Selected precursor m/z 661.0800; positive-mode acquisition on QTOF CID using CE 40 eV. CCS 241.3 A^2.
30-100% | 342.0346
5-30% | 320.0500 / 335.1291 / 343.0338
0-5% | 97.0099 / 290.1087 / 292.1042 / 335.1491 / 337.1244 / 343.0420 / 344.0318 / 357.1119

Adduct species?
[2M+Na]+
Which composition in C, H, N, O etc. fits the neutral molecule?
C14H13N3O2S2
Canonical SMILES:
O=C(CC1CCCO1)Nc1nc2ccc3scnc3c2s1
